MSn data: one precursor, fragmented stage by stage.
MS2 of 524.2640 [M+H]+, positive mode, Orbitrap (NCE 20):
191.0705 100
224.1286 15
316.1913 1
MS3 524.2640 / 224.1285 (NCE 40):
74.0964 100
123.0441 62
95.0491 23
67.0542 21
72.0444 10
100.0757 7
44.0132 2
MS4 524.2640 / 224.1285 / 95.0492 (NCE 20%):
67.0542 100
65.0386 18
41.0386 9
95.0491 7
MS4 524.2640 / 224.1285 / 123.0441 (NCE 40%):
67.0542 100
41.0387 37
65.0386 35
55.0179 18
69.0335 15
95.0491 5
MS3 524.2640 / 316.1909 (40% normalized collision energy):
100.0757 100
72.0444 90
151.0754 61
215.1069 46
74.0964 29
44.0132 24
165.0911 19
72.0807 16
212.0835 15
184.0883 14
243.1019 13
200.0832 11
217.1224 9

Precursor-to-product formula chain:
C30H38NO7+, minus C18H20O4 gives C12H18NO3+, minus C6H11NO2 gives C6H7O+
C30H38NO7+, minus C18H20O4 gives C12H18NO3+, minus C5H11NO gives C7H7O2+
C30H38NO7+, minus C11H12O4 gives C19H26NO3+
formula: C30H37NO7
smiles: CCN(CC)C(=O)CC(C)(C(=O)C=Cc1ccc(OC)c(OC)c1)C(=O)C=Cc1ccc(OC)c(OC)c1
name: TML-6
